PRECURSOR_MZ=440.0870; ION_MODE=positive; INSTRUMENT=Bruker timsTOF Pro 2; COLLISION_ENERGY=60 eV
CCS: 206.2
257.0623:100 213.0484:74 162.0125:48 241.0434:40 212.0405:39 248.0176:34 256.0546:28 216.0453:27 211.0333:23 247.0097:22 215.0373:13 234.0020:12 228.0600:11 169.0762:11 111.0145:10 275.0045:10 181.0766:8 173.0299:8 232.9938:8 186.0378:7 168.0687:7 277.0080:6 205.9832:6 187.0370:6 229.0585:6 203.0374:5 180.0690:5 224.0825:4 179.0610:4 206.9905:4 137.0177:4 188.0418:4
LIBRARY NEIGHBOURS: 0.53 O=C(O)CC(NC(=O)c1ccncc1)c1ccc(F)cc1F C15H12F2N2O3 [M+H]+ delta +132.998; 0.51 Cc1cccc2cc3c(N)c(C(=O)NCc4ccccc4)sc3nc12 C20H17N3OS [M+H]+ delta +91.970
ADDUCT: [M+H]+
FORMULA: C19H22ClN3O3S2
SMILES: S(C)(=O)(=O)CCC(C)(C)NC(=O)c1cc2c(C)nn(-c3ccccc3Cl)c2s1
NAME: 1-(2-chlorophenyl)-N-(4-methanesulfonyl-2-methylbutan-2-yl)-3-methyl-1H-thieno[2,3-c]pyrazole-5-carboxamide
